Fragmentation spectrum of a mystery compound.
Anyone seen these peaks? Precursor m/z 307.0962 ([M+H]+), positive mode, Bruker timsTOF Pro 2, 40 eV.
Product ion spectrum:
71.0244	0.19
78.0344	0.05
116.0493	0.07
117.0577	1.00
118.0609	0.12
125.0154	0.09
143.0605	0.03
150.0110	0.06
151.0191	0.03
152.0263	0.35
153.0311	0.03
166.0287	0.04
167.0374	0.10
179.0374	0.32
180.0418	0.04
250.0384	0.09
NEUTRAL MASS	306.0884
PRECURSOR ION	C14H16ClN4O2+
FRAGMENTS	250.0384 C11H9ClN3O2+, 125.0154 C7H6Cl+, 78.0344 C5H4N+
DIAGNOSTIC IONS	125.0154 = chlorobenzyl
FORMULA	C14H15ClN4O2
RDBE	9
GROUPS	amide; benzene ring; aryl chloride
SMILES	Cc1cc(Cl)ccc1-n1cnc(=O)n1CC(=O)NC1CC1
